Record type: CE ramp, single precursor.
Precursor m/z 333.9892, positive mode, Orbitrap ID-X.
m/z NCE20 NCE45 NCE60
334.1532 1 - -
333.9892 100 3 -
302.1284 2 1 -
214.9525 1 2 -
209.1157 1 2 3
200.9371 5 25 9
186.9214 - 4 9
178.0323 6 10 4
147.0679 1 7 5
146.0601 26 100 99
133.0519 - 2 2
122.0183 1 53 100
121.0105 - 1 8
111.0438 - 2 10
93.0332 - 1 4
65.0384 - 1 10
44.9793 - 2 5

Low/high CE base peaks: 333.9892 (C15H13BrNOS+) / 122.0183 (C7H6S+).
adduct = [M+H]+
fragments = 200.9371 C7H6BrS+, 178.0323 C9H8NOS+, 146.0601 C9H8NO+, 122.0183 C7H6S+
formula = C15H12BrNOS
name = 2-{2-[(4-bromophenyl)sulfanyl]ethyl}-1,3-benzoxazole
smiles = Brc1ccc(SCCc2nc3ccccc3o2)cc1
